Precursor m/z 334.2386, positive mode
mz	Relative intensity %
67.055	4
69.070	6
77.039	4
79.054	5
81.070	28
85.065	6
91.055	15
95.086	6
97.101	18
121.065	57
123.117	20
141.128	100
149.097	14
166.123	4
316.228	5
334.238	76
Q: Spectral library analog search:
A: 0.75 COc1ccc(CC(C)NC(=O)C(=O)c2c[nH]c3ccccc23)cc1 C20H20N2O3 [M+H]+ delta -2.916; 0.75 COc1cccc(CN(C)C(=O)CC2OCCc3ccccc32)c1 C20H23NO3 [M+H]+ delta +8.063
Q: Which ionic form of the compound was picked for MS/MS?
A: [M+H]+
Q: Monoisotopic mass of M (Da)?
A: 333.2304
Q: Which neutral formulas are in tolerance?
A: C13H31N7OS (+0.7 ppm), C20H31NO3 (+2.8 ppm), C18H33F2NS (+3.4 ppm), C15H32ClN5O (+5.4 ppm); 10 CHNOPSFCl formulas within 10 ppm
Q: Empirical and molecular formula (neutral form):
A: C20H31NO3
Q: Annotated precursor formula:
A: C20H32NO3+
Q: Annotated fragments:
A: 141.128 C9H17O+, 121.065 C8H9O+, 81.070 C6H9+
Q: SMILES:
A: COc1cccc(CC(C)NC(=O)C(C)(C)CC2CCOCC2)c1
Q: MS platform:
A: Bruker timsTOF Pro 2
Q: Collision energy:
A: 20/40/60 eV combined
Q: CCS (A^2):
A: 177.8
